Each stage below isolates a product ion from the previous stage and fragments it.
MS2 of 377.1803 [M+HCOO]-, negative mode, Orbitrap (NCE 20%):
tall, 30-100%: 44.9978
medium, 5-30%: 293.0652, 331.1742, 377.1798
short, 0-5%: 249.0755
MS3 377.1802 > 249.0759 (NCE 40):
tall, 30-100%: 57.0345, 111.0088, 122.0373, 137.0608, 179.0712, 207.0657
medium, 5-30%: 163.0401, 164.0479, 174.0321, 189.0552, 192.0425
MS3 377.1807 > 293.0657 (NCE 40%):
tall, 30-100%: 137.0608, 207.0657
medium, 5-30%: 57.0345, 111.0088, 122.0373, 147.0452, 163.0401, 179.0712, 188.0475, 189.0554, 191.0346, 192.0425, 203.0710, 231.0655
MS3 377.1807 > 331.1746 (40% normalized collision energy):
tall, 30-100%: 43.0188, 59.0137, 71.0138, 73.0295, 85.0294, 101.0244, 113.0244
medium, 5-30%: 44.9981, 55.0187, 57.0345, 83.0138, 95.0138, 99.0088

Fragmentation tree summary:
C17H29O9- -(CH2O2)-> C16H27O7-
FORMULA	C16H28O7
SMILES	CC1(C)OC2(C)CCC1CC2OC1OC(CO)C(O)C(O)C1O
NAME	(1R,4S,6R)-1,3,3-Trimethyl-2-oxabicyclo[2.2.2]oct-6-yl beta-D-glucopyranoside
REPORTED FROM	Atractylodes lancea, Atractylodes japonica, Salvia officinalis, Salvia bucharica
